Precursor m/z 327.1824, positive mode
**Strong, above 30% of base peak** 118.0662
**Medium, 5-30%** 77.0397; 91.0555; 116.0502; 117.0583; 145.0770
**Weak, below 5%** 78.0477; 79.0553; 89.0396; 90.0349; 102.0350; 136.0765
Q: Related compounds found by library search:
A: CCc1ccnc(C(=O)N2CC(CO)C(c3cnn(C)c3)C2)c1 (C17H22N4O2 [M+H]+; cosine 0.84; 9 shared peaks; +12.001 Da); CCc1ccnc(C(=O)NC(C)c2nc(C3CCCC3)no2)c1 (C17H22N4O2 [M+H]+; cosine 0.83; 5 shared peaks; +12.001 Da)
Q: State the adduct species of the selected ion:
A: [M+H]+
Q: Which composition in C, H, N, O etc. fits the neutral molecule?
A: C18H22N4O2
Q: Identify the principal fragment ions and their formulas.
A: 145.0770 C9H9N2+, 118.0662 C8H8N+, 117.0583 C8H7N+
Q: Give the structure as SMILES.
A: C1CC1c1ccnc(C(=O)NC2CC(Cn3ccnc3)CC2O)c1
Q: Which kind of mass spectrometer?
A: Bruker timsTOF Pro 2
Q: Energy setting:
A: 60 eV
Q: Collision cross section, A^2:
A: 188.5
